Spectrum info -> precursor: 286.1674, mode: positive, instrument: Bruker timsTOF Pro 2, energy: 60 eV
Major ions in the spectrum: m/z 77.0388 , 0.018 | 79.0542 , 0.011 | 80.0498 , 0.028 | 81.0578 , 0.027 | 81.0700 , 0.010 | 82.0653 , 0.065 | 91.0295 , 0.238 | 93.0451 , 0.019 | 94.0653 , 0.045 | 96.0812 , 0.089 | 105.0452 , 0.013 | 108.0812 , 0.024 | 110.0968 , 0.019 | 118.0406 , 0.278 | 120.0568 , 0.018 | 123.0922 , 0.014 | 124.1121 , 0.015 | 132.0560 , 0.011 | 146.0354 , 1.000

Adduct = [M+H]+
Formula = C15H19N5O
Smiles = CN1CC2CCCN(C(=O)c3cc4ncccn4n3)C2C1
